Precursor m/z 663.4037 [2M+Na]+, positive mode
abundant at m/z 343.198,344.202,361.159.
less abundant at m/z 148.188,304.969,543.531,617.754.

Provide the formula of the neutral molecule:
C16H27F3N2O
What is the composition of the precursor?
C32H54F6N4NaO2+
Instrument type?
Bruker timsTOF Pro 2
CE:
60 eV
CCS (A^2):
253.2
